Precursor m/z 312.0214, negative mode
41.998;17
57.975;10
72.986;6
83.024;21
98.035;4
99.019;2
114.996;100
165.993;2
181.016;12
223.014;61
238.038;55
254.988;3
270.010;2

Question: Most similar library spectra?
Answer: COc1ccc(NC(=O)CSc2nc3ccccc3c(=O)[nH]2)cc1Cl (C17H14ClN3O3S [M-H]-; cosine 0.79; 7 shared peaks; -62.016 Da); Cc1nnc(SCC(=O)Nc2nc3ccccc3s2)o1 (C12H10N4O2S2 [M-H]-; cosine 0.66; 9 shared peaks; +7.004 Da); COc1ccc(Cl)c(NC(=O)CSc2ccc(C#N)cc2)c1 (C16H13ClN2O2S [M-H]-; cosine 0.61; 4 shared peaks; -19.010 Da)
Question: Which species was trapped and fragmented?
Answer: [M-H]-
Question: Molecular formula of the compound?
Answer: C12H12ClN3O3S
Question: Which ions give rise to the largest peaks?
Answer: 57.975 CNS-; 41.998 CNO-
Question: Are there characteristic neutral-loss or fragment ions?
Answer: 41.998 = cyanate
Question: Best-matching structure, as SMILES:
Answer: COc1ccc(NC(=O)CSc2nnc(C)o2)cc1Cl
Question: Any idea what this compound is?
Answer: N-(3-chloro-4-methoxyphenyl)-2-[(5-methyl-1,3,4-oxadiazol-2-yl)sulfanyl]acetamide
Question: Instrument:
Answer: Orbitrap ID-X
Question: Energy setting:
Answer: 30% (normalized)
